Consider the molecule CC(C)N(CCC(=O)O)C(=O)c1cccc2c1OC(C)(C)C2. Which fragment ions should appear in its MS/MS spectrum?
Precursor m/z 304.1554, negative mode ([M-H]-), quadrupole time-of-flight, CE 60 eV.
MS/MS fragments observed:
strong (>30%): 89.040 [C7H5-] 91.019 [C6H3O-] 147.082 [C10H11O-]
medium (5-30%): 106.042 [C7H6O-]
weak (<5%): 107.050 [C7H7O-]
CCS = 178.5
